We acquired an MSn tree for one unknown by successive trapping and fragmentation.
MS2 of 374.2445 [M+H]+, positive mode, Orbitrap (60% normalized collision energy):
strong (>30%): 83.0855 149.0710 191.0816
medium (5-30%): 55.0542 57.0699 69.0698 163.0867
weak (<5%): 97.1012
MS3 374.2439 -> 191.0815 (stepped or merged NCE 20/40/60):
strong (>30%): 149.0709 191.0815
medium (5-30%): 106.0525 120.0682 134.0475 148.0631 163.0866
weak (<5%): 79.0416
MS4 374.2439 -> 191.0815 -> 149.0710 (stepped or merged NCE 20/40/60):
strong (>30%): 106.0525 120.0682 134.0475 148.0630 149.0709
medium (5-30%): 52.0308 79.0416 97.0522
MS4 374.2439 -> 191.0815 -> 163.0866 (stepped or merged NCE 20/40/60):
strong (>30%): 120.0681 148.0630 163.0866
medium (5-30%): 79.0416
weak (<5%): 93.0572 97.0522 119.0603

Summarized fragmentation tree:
C21H32N3O3+ -(C11H21NO)-> C10H11N2O2+ -(C2H2O)-> C8H9N2O+
C21H32N3O3+ -(C11H21NO)-> C10H11N2O2+ -(CO)-> C9H11N2O+
- Which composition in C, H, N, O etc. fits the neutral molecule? C21H31N3O3
- Tentative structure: COc1ccc2c(c1)n(CCN)c(=O)n2C(=O)C1CC(C)CCC1C(C)C
